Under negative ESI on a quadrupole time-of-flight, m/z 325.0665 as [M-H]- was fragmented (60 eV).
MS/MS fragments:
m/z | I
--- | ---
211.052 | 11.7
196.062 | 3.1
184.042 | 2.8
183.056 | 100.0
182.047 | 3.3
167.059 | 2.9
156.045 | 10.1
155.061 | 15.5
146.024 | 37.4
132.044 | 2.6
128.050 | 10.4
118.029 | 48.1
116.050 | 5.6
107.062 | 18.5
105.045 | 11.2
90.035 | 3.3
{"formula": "C14H15FN2O4S", "groups": "methoxy, aniline nitrogen, sulfonamide, benzene ring, pyridine, aryl fluoride", "smiles": "COc1cc(F)c(S(=O)(=O)Nc2cc(C)ccn2)cc1OC"}
